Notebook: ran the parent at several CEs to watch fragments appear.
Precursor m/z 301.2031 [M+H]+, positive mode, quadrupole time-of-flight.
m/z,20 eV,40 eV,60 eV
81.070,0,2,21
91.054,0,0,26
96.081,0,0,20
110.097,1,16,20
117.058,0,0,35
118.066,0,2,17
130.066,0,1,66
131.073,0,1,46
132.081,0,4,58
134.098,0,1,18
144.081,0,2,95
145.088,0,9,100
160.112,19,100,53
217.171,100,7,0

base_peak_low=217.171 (C14H21N2+); base_peak_high=145.088 (C10H11N+)
fragments	217.171 C14H21N2+, 160.112 C11H14N+, 145.088 C10H11N+, 144.081 C10H10N+, 134.098 C9H12N+, 132.081 C9H10N+, 131.073 C9H9N+, 130.066 C9H8N+
formula	C17H24N4O
smiles	Cc1nnc(C(C)N2CCC(Nc3ccccc3C)CC2)o1
